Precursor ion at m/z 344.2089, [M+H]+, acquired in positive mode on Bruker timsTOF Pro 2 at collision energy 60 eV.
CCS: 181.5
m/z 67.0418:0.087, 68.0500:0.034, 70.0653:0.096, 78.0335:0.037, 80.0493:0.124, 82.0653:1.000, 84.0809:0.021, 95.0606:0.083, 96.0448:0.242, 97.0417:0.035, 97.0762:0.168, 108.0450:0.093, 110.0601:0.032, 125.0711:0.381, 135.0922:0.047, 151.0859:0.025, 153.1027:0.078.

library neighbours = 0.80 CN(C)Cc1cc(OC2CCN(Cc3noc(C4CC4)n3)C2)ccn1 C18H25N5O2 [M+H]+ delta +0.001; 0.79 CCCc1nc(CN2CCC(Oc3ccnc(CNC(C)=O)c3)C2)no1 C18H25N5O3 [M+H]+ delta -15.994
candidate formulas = C18H25N5O2 (+2.3 ppm), C15H31F2NO3S (+6.9 ppm), C13H23F2N9 (-8.2 ppm), C11H30N5O5P (+9.2 ppm); 28 CHNOPSFCl formulas within 10 ppm
formula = C18H25N5O2
rdbe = 9
smiles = CN(C)Cc1cc(OC2CCN(Cc3nc(C4CC4)no3)C2)ccn1
